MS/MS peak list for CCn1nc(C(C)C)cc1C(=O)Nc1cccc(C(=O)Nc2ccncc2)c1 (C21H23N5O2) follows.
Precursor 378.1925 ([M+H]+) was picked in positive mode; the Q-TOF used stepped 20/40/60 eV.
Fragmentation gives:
- 96.0444=279
- 135.0558=263 = C7H7N2O+
- 137.0714=239 = C7H9N2O+
- 165.1029=422 = C9H13N2O+
- 284.1398=348 = C16H18N3O2+
- 378.1927=999 = C21H24N5O2+
